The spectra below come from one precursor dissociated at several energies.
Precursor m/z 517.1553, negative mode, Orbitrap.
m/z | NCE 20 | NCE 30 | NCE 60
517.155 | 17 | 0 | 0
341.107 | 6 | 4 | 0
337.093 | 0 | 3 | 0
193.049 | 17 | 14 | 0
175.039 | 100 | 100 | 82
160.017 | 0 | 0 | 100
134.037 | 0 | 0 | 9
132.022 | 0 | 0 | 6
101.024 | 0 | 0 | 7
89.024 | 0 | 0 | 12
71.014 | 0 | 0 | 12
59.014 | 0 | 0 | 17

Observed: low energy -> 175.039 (C10H7O3-) base peak; high energy -> 160.017 (C9H4O3-) base peak.
{"adduct": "[M-H]-", "fragments": "193.049 C10H9O4-, 175.039 C10H7O3-, 160.017 C9H4O3-, 89.024 C3H5O3-, 71.014 C3H3O2-, 59.014 C2H3O2-", "formula": "C22H30O14", "class": "Hydroxycinnamic acids and derivatives", "smiles": "COc1cc(C=CC(=O)OC2C(O)C(CO)OC2(CO)OC2OC(CO)C(O)C(O)C2O)ccc1O", "name": "Sibiricose A5"}
